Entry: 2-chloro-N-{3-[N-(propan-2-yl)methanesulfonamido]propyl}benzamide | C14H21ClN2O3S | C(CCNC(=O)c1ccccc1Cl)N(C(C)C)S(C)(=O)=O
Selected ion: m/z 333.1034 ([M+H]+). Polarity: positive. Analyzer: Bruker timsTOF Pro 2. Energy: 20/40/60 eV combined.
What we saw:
75.024 3 C6H3+
111.000 28 C6H4Cl+
138.995 100 C7H4ClO+
196.053 18 C10H11ClNO+
291.057 34 C11H16ClN2O3S+
333.105 4 C14H22ClN2O3S+
Ion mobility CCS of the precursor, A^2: 170.1
